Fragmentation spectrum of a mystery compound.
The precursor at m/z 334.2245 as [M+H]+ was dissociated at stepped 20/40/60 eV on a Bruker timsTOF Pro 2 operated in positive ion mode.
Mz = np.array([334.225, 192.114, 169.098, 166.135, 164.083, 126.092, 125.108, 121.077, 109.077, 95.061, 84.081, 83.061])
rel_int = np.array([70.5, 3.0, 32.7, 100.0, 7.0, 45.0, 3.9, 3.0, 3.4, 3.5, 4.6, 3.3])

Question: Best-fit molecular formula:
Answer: C17H27N5O2
Question: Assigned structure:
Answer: N1(CC(C)NC(=O)N2CCC(c3cncn3C)CC2)CCCC1=O
Question: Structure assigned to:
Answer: 4-(1-methyl-1H-imidazol-5-yl)-N-[1-(2-oxopyrrolidin-1-yl)propan-2-yl]piperidine-1-carboxamide
